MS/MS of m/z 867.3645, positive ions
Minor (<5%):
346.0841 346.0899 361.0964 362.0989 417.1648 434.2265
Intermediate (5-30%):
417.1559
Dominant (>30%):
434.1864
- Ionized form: [2M+H]+
- Give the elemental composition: C20H27N5O4S
- Instrument: Bruker timsTOF Pro 2
- Which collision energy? 20/40/60 eV combined
- Collision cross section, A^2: 281.4
